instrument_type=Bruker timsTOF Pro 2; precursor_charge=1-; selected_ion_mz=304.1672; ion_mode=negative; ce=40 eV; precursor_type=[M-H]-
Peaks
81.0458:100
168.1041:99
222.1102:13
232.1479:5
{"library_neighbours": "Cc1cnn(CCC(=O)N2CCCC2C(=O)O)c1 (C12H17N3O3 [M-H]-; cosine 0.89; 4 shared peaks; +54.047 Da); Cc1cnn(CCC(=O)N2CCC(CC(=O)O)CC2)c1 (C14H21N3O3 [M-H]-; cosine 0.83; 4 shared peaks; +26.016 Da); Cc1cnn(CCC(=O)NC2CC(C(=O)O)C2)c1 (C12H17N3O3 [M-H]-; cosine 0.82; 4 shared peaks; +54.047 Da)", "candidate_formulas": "C16H23N3O3 (+1.8 ppm), C13H24FN3O4 (-2.0 ppm), C14H28NO4P (-3.7 ppm); 15 CHNOPSFCl formulas within 10 ppm", "formula": "C16H23N3O3", "precursor_ion": "C16H22N3O3-", "rdbe": "7", "smiles": "Cc1cnn(CCC(=O)N2CCC(C(=O)O)C3CCCC32)c1"}
